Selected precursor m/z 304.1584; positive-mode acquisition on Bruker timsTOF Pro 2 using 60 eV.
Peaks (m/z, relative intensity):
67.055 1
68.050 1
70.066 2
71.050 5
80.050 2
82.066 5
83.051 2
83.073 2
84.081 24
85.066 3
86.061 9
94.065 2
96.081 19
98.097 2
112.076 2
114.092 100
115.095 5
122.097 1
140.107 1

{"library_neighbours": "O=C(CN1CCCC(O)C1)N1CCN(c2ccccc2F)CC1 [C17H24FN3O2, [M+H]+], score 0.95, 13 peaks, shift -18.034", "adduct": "[M+H]+", "neutral_mass": "303.1504", "formula": "C14H25NO4S", "fragments": "114.092 C6H12NO+, 96.081 C6H10N+, 84.081 C5H10N+, 82.066 C5H8N+, 71.050 C4H7O+", "groups": "sulfonamide, piperidine", "smiles": "C(C1CCOC1)S(=O)(=O)N1CCCC(OCC2CC2)C1"}
